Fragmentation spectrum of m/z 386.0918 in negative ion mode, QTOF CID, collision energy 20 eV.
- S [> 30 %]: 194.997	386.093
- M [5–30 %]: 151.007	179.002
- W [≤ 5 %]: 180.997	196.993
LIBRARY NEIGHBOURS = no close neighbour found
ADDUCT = [M-H]-
FORMULA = C19H18ClN3O4
GROUPS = amide, benzene ring, aryl chloride
SMILES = CCOc1ccc(-c2nonc2NC(=O)c2ccc(Cl)cc2)cc1OCC
NAME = 4-chloro-N-[4-(3,4-diethoxyphenyl)-1,2,5-oxadiazol-3-yl]benzamide
